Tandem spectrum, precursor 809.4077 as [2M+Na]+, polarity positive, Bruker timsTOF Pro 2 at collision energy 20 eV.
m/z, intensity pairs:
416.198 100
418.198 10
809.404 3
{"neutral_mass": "393.2086", "formula": "C20H31N3O3S"}
